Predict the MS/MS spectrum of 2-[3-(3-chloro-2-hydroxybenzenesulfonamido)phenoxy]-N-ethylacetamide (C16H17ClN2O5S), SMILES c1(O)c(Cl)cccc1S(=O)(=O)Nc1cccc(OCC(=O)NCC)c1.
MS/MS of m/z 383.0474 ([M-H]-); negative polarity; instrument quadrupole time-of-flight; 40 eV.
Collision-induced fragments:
30-100%: 125.9872, 141.9824, 215.0146, 232.0174, 233.0256 | 5-30%: 126.9946 [C6H4ClO-], 166.0189, 191.0149, 197.0484, 216.0224, 217.0064, 383.0484 [C16H16ClN2O5S-]
CCS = 179.3
